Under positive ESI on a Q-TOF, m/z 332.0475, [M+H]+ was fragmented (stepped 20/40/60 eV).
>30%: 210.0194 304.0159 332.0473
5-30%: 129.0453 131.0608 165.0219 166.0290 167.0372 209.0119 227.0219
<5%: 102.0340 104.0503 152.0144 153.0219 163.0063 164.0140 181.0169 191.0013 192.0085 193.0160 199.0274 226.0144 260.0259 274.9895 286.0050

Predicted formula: C12H14ClN3O4S. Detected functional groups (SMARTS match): ester; sulfonamide; pyridine; aryl chloride. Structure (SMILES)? CCOC(=O)c1c(Cl)c2ncc(S(=O)(=O)NC)cc2n1C.
